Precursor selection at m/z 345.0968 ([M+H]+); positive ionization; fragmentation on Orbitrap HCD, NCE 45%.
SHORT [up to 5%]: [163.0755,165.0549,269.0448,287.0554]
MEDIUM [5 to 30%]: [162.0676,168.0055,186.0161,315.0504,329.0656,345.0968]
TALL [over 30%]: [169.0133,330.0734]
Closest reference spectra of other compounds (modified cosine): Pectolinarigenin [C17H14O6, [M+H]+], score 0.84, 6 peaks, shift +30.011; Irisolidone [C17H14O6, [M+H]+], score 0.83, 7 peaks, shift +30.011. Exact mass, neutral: 344.0896. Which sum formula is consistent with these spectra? C18H16O7. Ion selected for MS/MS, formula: C18H17O7+. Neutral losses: CH3 (a methyl radical) to 330.0734. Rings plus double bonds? 11. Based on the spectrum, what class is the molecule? O-methylated flavonoids. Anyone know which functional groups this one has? phenol; methoxy; benzene ring. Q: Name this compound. Eupatilin. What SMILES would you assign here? Oc1cc2oc(-c3ccc(OC)c(OC)c3)cc(=O)c2c(O)c1OC. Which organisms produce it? Chrysanthemum indicum, Artemisia argyi, Centaurea cuneifolia, among others.
